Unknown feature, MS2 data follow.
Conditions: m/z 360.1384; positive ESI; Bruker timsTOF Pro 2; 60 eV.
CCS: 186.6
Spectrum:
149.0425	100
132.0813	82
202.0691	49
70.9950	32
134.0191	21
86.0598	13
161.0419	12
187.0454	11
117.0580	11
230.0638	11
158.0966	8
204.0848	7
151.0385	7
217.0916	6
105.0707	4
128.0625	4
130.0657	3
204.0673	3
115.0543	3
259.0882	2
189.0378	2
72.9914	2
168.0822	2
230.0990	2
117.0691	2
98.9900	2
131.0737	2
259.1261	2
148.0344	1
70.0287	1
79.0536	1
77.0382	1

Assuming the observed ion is [M+H]+, M is 360.1384 - 1.0073 = 359.1311 Da.
Formula: C18H21N3O3S, +2.1 ppm, RDBE 10 (one of 79 candidates at 10 ppm).
My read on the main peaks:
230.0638 C13H12NOS+, loss of C5H10N2O2
204.0848 C12H14NS+, loss of C6H8N2O3
202.0691 C12H12NS+, loss of C6H10N2O3
187.0454 C11H9NS+, loss of C7H13N2O3
105.0707 C8H9+, loss of C10H13N3O3S
86.0598 C4H8NO+, loss of C14H14N2O2S
All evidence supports C18H21N3O3S with the connectivity Cc1ccc(-c2nc(C)c(C(=O)N3CCOC(C(N)=O)C3)s2)c(C)c1.
